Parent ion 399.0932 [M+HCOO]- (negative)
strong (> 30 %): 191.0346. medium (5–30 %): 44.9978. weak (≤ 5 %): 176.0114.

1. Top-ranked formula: C16H18O9
2. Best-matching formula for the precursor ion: C17H19O11-
3. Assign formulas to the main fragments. 191.0346 C10H7O4-, 44.9978 CHO2-
4. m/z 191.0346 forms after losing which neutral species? C7H12O7
5. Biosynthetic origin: Shikimates and Phenylpropanoids; Coumarins
6. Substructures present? alcohol, methoxy, glycoside, benzene ring
7. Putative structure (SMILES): c1cc2cc(OC3OC(CO)C(O)C(O)C3O)c(OC)cc2oc1=O
8. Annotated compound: Magnolioside
9. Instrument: Orbitrap ID-X
10. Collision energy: NCE 20
